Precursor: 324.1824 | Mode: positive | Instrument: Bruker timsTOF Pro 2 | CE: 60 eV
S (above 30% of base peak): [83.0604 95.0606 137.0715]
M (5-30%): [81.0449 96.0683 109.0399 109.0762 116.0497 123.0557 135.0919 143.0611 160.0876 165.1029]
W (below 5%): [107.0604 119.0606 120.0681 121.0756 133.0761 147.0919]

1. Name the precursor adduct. [M+H]+
2. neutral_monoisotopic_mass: 323.1746
3. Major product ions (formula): 137.0715 C7H9N2O+, 95.0606 C5H7N2+, 83.0604 C4H7N2+
4. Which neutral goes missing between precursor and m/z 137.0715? C11H13N3
5. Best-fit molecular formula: C18H21N5O
6. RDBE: 11
7. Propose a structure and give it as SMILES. Cc1cccc2c(NC3CCCOC3c3nccn3C)ncnc12
